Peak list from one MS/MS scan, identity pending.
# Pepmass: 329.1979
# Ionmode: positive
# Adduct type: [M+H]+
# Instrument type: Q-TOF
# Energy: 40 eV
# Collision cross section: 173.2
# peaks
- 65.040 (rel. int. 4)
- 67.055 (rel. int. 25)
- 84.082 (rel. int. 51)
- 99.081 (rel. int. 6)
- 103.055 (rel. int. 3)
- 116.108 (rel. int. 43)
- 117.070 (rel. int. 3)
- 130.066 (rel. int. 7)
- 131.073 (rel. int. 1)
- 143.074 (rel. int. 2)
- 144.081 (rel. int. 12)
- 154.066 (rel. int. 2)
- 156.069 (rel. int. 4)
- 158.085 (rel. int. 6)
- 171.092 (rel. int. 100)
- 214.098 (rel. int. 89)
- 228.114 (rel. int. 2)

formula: C18H24N4O2
smiles: COC1CCC(NC(=O)NCCc2ccc(-n3cccn3)cc2)C1
name: 3-(3-methoxycyclopentyl)-1-{2-[4-(1H-pyrazol-1-yl)phenyl]ethyl}urea
